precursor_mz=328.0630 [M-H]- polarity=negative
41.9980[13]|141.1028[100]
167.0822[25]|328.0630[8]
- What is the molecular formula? C14H17Cl2N3O2
- SMILES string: O=C(NNC(=O)C1CCCCC1)Nc1ccc(Cl)c(Cl)c1
- MS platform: Orbitrap ID-X
- Energy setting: merged NCE 20/30/60
